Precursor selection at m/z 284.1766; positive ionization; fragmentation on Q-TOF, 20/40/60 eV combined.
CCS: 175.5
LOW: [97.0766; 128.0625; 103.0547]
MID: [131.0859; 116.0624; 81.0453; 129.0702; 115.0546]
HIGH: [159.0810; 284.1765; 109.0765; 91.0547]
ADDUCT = [M+H]+
DIAGNOSTIC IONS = 91.0547 = benzyl/tropylium
FORMULA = C17H21N3O
SMILES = CCn1ccnc1CNC(=O)c1ccc2c(c1)CCCC2
